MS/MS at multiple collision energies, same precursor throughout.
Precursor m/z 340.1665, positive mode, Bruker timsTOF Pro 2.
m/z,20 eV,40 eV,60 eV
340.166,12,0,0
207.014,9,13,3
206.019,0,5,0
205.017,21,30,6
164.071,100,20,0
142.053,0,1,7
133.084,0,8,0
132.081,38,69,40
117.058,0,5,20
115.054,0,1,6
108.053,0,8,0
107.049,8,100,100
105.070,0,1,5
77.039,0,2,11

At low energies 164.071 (C9H10NO2+) dominates the spectrum; 107.049 (C7H7O+) does so at high energies.
Question: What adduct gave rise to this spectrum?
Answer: [M+H]+
Question: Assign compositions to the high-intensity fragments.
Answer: 164.071 C9H10NO2+; 132.081 C9H10N+; 117.058 C8H7N+; 107.049 C7H7O+; 77.039 C6H5+
Question: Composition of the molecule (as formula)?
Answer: C19H21N3O3
Question: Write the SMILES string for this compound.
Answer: NC(=O)COc1ccc(CNC(=O)CN2CCc3ccccc32)cc1
